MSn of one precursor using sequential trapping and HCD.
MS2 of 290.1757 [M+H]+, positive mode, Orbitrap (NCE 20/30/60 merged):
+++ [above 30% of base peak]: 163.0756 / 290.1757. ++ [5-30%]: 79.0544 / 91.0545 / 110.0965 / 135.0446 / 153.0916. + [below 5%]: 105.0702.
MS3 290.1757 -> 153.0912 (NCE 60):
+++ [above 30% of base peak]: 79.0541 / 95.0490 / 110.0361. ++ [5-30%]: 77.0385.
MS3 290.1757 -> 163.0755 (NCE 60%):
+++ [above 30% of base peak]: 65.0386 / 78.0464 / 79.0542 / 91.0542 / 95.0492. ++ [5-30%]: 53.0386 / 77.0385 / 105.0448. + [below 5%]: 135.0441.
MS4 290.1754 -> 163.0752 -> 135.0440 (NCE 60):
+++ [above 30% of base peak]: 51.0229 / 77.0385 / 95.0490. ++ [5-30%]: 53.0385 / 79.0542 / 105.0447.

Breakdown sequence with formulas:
C17H24NO3+ -(C7H13NO)-> C10H11O2+ -(C2H4)-> C8H7O2+
formula: C17H23NO3
smiles: CCOc1cc(C(=O)N2CCC3(CCO3)CC2)ccc1C
